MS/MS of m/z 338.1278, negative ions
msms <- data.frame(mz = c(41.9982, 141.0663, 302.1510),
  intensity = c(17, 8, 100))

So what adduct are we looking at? [M+Cl]-
Monoisotopic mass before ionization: 303.1583
Provide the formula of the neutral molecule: C16H21N3O3
Best-matching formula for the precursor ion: C16H21ClN3O3-
2D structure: CCCCC(=O)Nc1nonc1-c1ccc(OCC)c(C)c1
Instrument: Orbitrap ID-X
CE: NCE 20
